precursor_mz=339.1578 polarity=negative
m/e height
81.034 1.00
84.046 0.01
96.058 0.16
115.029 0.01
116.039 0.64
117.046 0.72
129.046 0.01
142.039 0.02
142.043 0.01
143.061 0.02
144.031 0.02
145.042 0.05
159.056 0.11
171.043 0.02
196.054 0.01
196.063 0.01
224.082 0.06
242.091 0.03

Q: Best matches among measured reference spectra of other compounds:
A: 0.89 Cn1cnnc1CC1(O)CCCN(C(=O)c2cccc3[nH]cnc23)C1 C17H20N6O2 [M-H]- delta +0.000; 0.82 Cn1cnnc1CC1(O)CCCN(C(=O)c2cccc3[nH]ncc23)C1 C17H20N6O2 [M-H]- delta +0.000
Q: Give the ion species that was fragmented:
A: [M-H]-
Q: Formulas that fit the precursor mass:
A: C17H20N6O2 (+0.9 ppm), C15H33O2PS2 (-2.6 ppm), C16H24F4O3 (-3.2 ppm), C18H29O2PS (+7.3 ppm); 48 CHNOPSFCl formulas within 10 ppm
Q: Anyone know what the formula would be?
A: C17H20N6O2
Q: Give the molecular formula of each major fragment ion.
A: 242.091 C13H12N3O2-, 224.082 C13H10N3O-, 159.056 C9H7N2O-, 145.042 C8H5N2O-, 117.046 C7H5N2-, 116.039 C7H4N2-, 96.058 C4H6N3-, 81.034 C5H5O-
Q: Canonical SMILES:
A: N1(C(=O)c2cccc3cn[nH]c23)CCCC(O)(Cc2nncn2C)C1
Q: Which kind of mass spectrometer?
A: Bruker timsTOF Pro 2
Q: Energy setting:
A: 60 eV
Q: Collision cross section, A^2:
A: 177.0
